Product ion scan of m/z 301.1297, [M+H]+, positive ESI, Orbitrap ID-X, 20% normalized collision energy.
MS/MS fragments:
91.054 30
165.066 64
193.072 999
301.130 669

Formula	C15H16N4O3
Fragments	193.072 C8H9N4O2+, 91.054 C7H7+
Diagnostic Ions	91.054 = benzyl/tropylium
Smiles	COc1nc(OC)c2c(COCc3ccccc3)[nH]nc2n1
